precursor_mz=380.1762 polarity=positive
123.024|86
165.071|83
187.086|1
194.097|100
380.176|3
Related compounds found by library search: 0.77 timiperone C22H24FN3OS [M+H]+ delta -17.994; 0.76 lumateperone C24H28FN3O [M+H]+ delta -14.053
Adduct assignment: [M+H]+
Determine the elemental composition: C22H22FN3O2
Any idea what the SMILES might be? n1(C2=CCN(CCCC(=O)c3ccc(F)cc3)CC2)c(=O)[nH]c2ccccc21
Compound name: droperidol
Which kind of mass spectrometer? Orbitrap ID-X
Which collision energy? merged NCE 20/30/60
